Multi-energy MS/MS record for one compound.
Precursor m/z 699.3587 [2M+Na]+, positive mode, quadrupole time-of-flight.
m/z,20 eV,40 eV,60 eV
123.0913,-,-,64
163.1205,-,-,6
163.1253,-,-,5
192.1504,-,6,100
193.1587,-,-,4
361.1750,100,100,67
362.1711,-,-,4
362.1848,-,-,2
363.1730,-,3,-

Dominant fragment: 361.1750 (C18H22N6NaO+) at low energy, 192.1504 (C11H18N3+) at high energy.
1. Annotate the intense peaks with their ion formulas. 361.1750 C18H22N6NaO+; 192.1504 C11H18N3+; 123.0913 C7H11N2+
2. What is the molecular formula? C18H22N6O
3. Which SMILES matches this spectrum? Cc1nn(C)c(C)c1C1CCCN1Cc1nc(-c2ccccn2)no1
